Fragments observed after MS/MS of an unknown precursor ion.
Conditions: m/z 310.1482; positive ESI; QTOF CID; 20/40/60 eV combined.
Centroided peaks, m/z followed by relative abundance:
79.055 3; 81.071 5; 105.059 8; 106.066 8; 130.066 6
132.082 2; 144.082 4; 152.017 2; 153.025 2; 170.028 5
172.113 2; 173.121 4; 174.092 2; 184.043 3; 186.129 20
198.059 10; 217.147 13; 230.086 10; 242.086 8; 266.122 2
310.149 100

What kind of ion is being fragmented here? [M+H]+
What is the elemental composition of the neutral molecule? C16H23NO3S
Substructures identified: aniline nitrogen, benzene ring, morpholine
Structure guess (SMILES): C1CCCC12CN(c1ccc(S(=O)(=O)CC)cc1)CCO2
Which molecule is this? 9-[4-(ethanesulfonyl)phenyl]-6-oxa-9-azaspiro[4.5]decane
